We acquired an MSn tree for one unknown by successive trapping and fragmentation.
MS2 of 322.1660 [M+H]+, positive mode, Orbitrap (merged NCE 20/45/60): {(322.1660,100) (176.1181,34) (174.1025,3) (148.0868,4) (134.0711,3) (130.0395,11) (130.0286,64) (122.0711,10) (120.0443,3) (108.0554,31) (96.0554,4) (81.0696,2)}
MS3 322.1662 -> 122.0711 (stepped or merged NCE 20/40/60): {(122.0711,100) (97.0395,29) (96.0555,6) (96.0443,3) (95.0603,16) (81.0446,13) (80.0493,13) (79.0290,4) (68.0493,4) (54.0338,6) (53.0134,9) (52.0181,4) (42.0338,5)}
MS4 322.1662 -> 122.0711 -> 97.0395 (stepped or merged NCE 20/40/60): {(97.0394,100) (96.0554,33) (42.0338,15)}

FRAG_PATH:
C18H20N5O+ -(C12H12N2O)-> C6H8N3+
- Neutral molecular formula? C18H19N5O
- In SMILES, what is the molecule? N#Cc1ccc(C(=O)NCC2CCN(c3ncccn3)CC2)cc1
